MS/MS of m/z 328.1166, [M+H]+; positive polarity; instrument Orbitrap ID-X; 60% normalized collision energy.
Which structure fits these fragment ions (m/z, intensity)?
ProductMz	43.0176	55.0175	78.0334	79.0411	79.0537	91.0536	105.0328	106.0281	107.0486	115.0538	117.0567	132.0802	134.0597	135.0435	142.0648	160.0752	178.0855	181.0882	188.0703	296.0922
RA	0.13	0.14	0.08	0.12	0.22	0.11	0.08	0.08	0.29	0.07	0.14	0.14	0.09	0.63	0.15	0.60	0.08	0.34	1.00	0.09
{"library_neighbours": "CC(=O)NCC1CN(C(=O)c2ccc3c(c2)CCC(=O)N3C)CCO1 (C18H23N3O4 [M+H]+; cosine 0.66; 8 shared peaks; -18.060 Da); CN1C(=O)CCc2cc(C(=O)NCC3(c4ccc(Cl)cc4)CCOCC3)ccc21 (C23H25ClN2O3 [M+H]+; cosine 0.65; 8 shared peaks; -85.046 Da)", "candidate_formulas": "C12H18N5O4P (-1.0 ppm), C7H18F4N5O3P (+3.0 ppm), C11H22NO8P (+3.1 ppm), C16H16F3NO3 (+3.3 ppm), C18H17NO5 (-4.1 ppm); 29 CHNOPSFCl formulas within 5 ppm", "formula": "C18H17NO5", "fragments": "188.0703 C11H10NO2+; 160.0752 C10H10NO+; 142.0648 C10H8N+; 135.0435 C8H7O2+; 117.0567 C8H7N+; 107.0486 C7H7O+; 79.0537 C6H7+; 55.0175 C3H3O+", "smiles": "COC(=O)c1ccc(C)c(NC(=O)C2COc3ccccc3O2)c1"}
